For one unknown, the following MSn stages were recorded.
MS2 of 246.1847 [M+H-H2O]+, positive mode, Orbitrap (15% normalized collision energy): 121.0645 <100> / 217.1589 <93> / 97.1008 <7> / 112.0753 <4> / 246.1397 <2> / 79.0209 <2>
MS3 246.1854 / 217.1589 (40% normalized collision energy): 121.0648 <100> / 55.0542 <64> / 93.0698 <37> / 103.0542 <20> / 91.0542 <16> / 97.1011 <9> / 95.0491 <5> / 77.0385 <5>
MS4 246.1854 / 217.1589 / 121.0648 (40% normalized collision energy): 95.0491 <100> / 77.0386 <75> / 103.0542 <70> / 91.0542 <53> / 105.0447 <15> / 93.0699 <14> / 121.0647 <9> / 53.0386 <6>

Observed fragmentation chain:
C16H24NO+, minus CH3N gives C15H21O+, minus C7H12 gives C8H9O+
formula	C16H25NO2
class	Benzenoids / Phenol ethers
smiles	C1(COc2cccc(C(O)CCN)c2)CCCCC1
name	Emixustat
